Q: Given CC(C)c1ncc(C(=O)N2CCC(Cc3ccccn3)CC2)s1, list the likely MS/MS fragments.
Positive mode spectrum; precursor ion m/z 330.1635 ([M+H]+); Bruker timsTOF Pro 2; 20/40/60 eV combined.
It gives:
83.9911 [0.26]
126.0378 [0.80]
154.0326 [0.55]
160.1125 [0.04]
203.1184 [0.10]
330.1648 [1.00]
